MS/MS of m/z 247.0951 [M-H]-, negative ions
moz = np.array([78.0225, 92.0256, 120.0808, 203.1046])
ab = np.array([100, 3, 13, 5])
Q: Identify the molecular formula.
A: C10H12N6O2
Q: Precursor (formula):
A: C10H11N6O2-
Q: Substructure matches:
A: carboxylic acid; piperidine
Q: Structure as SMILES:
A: n1nnn2nc(N3CCCC(C(=O)O)C3)ccc12
Q: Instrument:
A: Bruker timsTOF Pro 2
Q: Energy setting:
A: 40 eV
Q: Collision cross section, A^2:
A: 156.0
